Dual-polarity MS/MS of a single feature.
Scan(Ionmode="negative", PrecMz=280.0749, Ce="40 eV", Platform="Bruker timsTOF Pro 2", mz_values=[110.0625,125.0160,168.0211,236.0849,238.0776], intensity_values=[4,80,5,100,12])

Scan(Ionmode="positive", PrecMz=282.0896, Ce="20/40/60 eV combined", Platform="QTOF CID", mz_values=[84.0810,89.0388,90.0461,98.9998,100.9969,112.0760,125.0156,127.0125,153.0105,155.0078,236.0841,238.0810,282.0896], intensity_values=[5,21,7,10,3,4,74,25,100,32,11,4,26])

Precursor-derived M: 281.0822 from 280.0749 as [M-H]-, 281.0823 from 282.0896 as [M+H]+.
Anyone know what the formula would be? C14H16ClNO3
Assign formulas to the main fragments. from the [M+H]+ precursor, 236.0841 C13H15ClNO+; 153.0105 C8H6ClO+; 125.0156 C7H6Cl+; 90.0461 C7H6+; 89.0388 C7H5+
Candidate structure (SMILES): Cc1cc(Cl)cc(C(=O)N2CCC(C)(C(=O)O)C2)c1
